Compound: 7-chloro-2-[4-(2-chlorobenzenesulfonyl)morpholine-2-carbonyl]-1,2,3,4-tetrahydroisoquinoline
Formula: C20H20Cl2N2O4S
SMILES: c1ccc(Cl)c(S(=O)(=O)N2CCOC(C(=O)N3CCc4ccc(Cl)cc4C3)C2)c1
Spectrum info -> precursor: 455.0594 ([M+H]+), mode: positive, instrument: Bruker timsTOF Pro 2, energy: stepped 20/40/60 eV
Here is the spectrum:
84.0456 227 C4H6NO+
111.0006 52
139.0316 22 C8H8Cl+
158.9674 58 C6H4ClOS+
166.0425 98 C9H9ClN+
168.0584 309 C9H11ClN+
174.9621 24 C6H4ClO2S+
260.0152 144 C10H11ClNO3S+
455.0602 999 C20H21Cl2N2O4S+
